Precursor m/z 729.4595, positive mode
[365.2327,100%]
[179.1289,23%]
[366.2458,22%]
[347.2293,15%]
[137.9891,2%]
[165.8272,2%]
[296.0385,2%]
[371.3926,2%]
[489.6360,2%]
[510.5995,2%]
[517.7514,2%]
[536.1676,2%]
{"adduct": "[2M+H]+", "neutral_mass": "364.2263", "formula": "C22H28N4O", "fragments": "365.2327 C22H29N4O+, 179.1289 C9H15N4+", "smiles": "O=C(C1CCC(c2ccccc2)CC1)N1CCC(Nc2cccnn2)CC1", "name": "N-[1-(4-phenylcyclohexanecarbonyl)piperidin-4-yl]pyridazin-3-amine", "instrument": "Bruker timsTOF Pro 2", "collision_energy": "40 eV", "ccs": "280.5"}
